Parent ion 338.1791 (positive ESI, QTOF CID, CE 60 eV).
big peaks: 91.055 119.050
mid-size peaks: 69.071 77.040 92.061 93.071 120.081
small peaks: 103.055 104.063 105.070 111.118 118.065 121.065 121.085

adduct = [M+H]+
formula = C18H27NO3S
smiles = CCC1CCC(C(=O)NCc2ccccc2CS(C)(=O)=O)CC1
name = (1s,4r)-4-ethyl-N-{[2-(methanesulfonylmethyl)phenyl]methyl}cyclohexane-1-carboxamide
